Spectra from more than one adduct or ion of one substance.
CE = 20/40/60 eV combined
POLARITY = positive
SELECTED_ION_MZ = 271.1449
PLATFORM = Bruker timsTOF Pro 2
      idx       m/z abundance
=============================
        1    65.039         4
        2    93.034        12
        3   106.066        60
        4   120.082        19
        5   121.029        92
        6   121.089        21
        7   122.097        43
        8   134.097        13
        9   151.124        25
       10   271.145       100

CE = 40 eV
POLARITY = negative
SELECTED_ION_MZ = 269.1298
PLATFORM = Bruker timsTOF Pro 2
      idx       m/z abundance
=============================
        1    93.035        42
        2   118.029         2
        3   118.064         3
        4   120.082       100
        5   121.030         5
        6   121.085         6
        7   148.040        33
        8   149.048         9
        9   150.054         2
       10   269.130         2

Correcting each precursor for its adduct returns 270.1376 from 271.1449 as [M+H]+; 270.1371 from 269.1298 as [M-H]-.
FORMULA	C16H18N2O2
FRAGMENTS	from the [M+H]+ precursor, 151.124 C9H15N2+; 122.097 C8H12N+; 121.089 C8H11N+; 121.029 C7H5O2+; 106.066 C7H8N+
SMILES	CC(C)(CNC(=O)c1ccccc1O)c1ccncc1
